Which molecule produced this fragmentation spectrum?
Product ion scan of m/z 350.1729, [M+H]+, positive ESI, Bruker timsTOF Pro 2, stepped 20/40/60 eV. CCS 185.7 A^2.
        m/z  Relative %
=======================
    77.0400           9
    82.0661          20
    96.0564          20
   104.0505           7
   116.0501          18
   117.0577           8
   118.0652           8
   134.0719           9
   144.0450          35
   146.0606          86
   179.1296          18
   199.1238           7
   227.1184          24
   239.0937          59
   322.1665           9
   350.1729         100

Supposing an [M+H]+ ion, M works out to 350.1729 - 1.0073 = 349.1656 Da.
Of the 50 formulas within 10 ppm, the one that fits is C18H19N7O (+1.5 ppm, RDBE 13).
What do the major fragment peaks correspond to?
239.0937 C13H11N4O+, loss of C5H9N3
179.1296 C9H15N4+, loss of C9H5N3O
96.0564 C4H6N3+, loss of C14H14N4O
82.0661 C5H8N+, loss of C13H12N6O
77.0400 C6H5+, loss of C12H15N7O; phenyl
Putative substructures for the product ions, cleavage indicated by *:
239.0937 *CCN(CC*)C(=O)c1cn(-c2ccccc2)nn1
179.1296 *N1CCC(Nc2cccnn2)CC1
96.0564 *Nc1cccnn1
82.0661 *C1CCN(*)CC1
Hit: N-[1-(1-phenyl-1H-1,2,3-triazole-4-carbonyl)piperidin-4-yl]pyridazin-3-amine, C18H19N7O, O=C(c1cn(-c2ccccc2)nn1)N1CCC(Nc2cccnn2)CC1
